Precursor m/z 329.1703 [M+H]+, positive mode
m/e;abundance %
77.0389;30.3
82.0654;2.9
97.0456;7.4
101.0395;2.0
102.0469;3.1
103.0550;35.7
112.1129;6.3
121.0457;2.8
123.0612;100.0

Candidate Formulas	C15H30ClFO2S (-2.7 ppm), C16H25FN2O2S (+2.9 ppm), C15H27ClF2O3 (+4.1 ppm), C18H26ClFO2 (+7.6 ppm); 41 CHNOPSFCl formulas within 10 ppm
Formula	C16H25FN2O2S
Fragments	123.0612 C8H8F+; 112.1129 C7H14N+; 102.0469 C8H6+; 97.0456 C6H6F+; 77.0389 C6H5+
Smiles	CCC1CN(S(C)(=O)=O)CCC1NCc1ccc(C)c(F)c1
Name	3-ethyl-N-[(3-fluoro-4-methylphenyl)methyl]-1-methanesulfonylpiperidin-4-amine
Instrument	Bruker timsTOF Pro 2
Collision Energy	60 eV
Ccs	174.2
